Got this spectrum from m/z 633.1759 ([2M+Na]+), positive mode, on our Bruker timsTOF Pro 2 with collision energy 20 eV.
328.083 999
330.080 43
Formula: C15H16ClN3O2
